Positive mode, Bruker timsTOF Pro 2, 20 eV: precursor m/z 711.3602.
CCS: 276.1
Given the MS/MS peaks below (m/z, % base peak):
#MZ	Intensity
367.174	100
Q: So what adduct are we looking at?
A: [2M+Na]+
Q: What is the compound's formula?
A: C18H24N4O3
Q: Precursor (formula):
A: C36H48N8NaO6+
Q: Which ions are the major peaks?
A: 367.174 C18H24N4NaO3+
